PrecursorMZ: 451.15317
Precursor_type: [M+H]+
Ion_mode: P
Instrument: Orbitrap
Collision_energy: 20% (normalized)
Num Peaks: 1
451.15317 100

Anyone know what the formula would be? C24H23ClN4O3. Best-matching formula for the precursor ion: C24H24ClN4O3+.
